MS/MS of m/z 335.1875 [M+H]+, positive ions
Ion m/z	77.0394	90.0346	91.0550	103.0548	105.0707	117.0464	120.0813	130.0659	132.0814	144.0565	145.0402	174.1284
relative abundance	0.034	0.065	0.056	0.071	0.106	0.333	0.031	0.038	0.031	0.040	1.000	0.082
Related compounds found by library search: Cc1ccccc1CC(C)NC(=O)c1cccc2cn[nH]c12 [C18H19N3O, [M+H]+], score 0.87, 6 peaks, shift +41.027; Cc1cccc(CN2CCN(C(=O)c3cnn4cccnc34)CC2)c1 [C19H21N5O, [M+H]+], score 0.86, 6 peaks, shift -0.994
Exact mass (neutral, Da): 334.1794
Molecular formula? C20H22N4O
Interpreted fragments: 174.1284 C12H16N+, 145.0402 C8H5N2O+, 144.0565 C8H6N3+, 130.0659 C9H8N+, 117.0464 C7H5N2+, 105.0707 C8H9+, 103.0548 C8H7+, 91.0550 C7H7+
Please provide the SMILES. O=C(NC(CN1CCCC1)c1ccccc1)c1c[nH]c2ncccc12
Which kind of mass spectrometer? Bruker timsTOF Pro 2
CE: 60 eV
CCS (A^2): 185.9
